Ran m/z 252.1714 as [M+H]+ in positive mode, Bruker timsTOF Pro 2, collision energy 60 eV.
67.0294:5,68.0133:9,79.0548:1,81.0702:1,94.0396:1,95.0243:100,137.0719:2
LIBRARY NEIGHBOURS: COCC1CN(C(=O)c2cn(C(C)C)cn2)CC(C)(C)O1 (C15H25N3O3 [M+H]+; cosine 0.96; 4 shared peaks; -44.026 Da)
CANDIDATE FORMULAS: C13H21N3O2 (+3.0 ppm), C11H26NO3P (-3.6 ppm), C8H22ClN7 (+6.4 ppm); 5 CHNOPSFCl formulas within 10 ppm
FORMULA: C13H21N3O2
FRAGMENTS: 95.0243 C4H3N2O+, 68.0133 C3H2NO+, 67.0294 C3H3N2+
SMILES: CC(C)n1cnc(C(=O)NCC2CCCC2O)c1
NAME: N-{[(1R,2S)-2-hydroxycyclopentyl]methyl}-1-(propan-2-yl)-1H-imidazole-4-carboxamide
